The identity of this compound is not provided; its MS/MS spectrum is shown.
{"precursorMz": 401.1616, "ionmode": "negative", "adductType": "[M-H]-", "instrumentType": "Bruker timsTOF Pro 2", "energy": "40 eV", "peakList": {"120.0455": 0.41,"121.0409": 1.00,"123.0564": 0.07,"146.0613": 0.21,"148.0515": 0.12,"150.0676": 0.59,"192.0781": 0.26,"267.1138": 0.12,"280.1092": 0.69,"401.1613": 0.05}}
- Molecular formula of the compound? C23H22N4O3
- In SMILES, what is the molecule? O=C(NC(CC(=O)N1CCc2nc[nH]c(=O)c2C1)c1ccccc1)c1ccccc1
- Name: N-(3-oxo-3-{4-oxo-3H,4H,5H,6H,7H,8H-pyrido[4,3-d]pyrimidin-6-yl}-1-phenylpropyl)benzamide
